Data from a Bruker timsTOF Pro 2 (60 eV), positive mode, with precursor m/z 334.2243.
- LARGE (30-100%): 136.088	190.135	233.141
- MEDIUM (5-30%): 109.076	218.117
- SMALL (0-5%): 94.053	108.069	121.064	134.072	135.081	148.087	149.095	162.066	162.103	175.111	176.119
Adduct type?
[M+H]+
Neutral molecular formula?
C17H27N5O2
Main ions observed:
233.141 C12H17N4O+; 190.135 C11H16N3+; 176.119 C10H14N3+; 162.103 C9H12N3+; 136.088 C7H10N3+; 109.076 C6H9N2+
What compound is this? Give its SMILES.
CCc1cc(N2CCC(NC(=O)N3CCCC3CO)CC2)ncn1
